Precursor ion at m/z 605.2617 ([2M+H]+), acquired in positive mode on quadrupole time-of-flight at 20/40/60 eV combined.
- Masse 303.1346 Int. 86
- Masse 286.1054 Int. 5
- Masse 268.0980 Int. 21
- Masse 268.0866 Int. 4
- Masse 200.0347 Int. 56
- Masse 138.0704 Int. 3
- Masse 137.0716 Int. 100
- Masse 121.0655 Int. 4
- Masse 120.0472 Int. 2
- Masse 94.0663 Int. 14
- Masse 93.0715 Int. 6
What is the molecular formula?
C16H18N2O4
Peak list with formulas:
121.0655 C8H9O+; 94.0663 C6H8N+; 93.0715 C7H9+
Moieties:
carboxylic acid; amide; benzene ring
Proposed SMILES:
c1(NC(=O)C2(C(=O)O)CC3(CCC3)C2)cccc(C(N)=O)c1
